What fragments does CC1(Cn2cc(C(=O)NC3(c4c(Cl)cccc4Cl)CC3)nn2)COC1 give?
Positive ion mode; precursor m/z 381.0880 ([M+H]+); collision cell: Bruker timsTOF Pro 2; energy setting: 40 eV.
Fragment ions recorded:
115.055 32
149.016 55
150.024 100
158.977 3
184.993 27
202.019 20
